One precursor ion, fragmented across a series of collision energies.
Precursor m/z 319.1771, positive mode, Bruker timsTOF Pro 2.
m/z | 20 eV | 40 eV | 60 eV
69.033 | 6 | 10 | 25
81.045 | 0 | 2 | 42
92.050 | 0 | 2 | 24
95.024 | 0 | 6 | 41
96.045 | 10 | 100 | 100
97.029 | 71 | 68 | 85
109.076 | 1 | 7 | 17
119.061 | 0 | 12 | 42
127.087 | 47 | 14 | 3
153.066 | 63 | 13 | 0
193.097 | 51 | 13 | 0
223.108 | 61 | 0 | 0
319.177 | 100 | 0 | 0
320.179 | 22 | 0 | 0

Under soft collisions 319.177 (C16H23N4O3+) leads; under hard collisions 96.045 (C5H6NO+) leads.
ADDUCT: [M+H]+
FORMULA: C16H22N4O3
SMILES: CCn1nccc1C1OCCC1C(=O)N(C)Cc1cc(C)on1
